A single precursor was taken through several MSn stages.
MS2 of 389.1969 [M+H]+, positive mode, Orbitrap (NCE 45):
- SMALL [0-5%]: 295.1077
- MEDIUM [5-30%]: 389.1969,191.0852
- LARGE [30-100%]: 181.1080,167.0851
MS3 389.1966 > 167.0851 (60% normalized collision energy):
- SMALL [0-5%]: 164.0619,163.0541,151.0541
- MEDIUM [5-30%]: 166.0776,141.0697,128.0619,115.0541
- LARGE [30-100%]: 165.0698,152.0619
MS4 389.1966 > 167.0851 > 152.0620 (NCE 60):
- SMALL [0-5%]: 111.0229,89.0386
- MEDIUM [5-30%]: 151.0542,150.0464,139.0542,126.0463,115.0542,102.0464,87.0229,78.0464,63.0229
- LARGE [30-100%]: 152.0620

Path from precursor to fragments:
C23H25N4O2+ -(C10H14N4O2)-> C13H11+ -(CH3)-> C12H8+
Question: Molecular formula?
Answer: C23H24N4O2
Question: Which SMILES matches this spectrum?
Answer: O=C(CC(c1ccccc1)c1ccccc1)Nc1cc(N2CCOCC2)ncn1
